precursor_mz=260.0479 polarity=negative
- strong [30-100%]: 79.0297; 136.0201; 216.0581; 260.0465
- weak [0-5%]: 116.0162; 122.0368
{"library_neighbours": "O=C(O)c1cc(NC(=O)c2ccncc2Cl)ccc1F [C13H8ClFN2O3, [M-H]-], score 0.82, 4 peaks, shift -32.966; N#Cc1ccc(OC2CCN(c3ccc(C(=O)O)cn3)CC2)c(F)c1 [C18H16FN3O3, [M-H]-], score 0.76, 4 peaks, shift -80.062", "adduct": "[M-H]-", "neutral_mass": "261.0550", "candidate_formulas": "C12H8FN3O3 (+0.8 ppm), C9H15ClF3NS (-5.4 ppm), C7H14F2NO5P (-9.9 ppm); 33 CHNOPSFCl formulas within 10 ppm", "formula": "C12H8FN3O3", "fragments": "216.0581 C11H7FN3O-, 136.0201 C7H3FNO-, 79.0297 C4H3N2-", "smiles": "O=C(Nc1ccc(F)c(C(=O)O)c1)c1cncnc1", "name": "2-fluoro-5-(pyrimidine-5-amido)benzoic acid", "instrument": "Bruker timsTOF Pro 2", "collision_energy": "20/40/60 eV combined", "ccs": "160.7"}
